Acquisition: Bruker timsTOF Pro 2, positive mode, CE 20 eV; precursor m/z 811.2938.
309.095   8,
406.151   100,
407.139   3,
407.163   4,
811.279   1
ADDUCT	[2M+H]+
NEUTRAL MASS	405.1437
FORMULA	C21H19N5O4
